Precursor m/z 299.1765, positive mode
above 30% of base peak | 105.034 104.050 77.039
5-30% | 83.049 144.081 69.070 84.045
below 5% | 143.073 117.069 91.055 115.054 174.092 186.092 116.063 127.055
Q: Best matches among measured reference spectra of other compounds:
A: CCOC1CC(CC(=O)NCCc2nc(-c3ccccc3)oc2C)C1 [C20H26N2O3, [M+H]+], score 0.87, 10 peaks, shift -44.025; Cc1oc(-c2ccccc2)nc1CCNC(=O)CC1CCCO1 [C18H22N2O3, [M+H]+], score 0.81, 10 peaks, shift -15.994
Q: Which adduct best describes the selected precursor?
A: [M+H]+
Q: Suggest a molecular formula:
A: C18H22N2O2
Q: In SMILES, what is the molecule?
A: Cc1oc(-c2ccccc2)nc1CCNC(=O)C(C)C1CC1
Q: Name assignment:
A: 2-cyclopropyl-N-[2-(5-methyl-2-phenyl-1,3-oxazol-4-yl)ethyl]propanamide
Q: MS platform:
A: Bruker timsTOF Pro 2
Q: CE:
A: 60 eV
Q: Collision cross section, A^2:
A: 173.4
